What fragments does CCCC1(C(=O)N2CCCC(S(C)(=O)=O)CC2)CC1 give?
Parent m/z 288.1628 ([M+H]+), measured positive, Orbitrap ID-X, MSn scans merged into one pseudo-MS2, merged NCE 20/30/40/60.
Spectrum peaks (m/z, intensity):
-----
41.039 5 (C3H5+);
55.054 97 (C4H7+);
78.034 3 (C5H4N+);
79.054 2 (C6H7+);
81.070 4 (C6H9+);
83.085 15 (C6H11+);
98.096 4 (C6H12N+);
106.029 4;
111.080 100 (C7H11O+);
142.086 2;
178.089 7 (C7H16NO2S+);
204.113 3;
288.163 24 (C14H26NO3S+)
-----
